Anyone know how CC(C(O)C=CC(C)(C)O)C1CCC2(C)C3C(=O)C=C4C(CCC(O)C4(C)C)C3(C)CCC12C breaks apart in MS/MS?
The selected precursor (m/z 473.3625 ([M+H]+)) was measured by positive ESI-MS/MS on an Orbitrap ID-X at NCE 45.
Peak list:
187.1481,50 "C14H19+" | 175.1481,62 "C13H19+" | 173.1325,42 "C13H17+" | 161.1322,51 "C12H17+" | 159.1166,46 "C12H15+" | 147.1166,54 "C11H15+" | 145.1010,40 "C11H13+" | 135.1166,50 "C10H15+" | 133.1010,60 "C10H13+" | 121.1009,63 "C9H13+" | 119.0853,54 "C9H11+" | 109.1009,80 "C8H13+" | 107.0852,100 "C8H11+" | 95.0852,64 "C7H11+" | 93.0696,59 "C7H9+" | 81.0696,41 "C6H9+"
